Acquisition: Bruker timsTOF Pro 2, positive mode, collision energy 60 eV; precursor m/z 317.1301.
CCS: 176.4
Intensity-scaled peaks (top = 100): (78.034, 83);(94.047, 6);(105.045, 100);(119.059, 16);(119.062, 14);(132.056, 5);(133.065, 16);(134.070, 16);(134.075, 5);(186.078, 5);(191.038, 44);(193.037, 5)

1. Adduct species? [M+H]+
2. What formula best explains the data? C13H16N8S
3. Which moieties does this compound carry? thioether; pyridine
4. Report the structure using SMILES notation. c1(-c2nnc(SCc3nnnn3CCC)n2C)cccnc1
5. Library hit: 3-(4-methyl-5-{[(1-propyl-1H-1,2,3,4-tetrazol-5-yl)methyl]sulfanyl}-4H-1,2,4-triazol-3-yl)pyridine
